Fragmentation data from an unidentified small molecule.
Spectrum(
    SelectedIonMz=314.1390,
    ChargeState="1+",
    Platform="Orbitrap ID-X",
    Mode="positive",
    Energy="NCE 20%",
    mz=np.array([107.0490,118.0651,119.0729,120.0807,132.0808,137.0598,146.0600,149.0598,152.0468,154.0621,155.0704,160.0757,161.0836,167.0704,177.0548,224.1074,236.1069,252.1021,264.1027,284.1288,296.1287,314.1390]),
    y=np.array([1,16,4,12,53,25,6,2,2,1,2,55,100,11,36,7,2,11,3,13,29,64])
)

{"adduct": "[M+H]+", "formula": "C18H19NO4", "smiles": "COc1cc(CO)ccc1OCC(=O)N1CCc2ccccc21"}
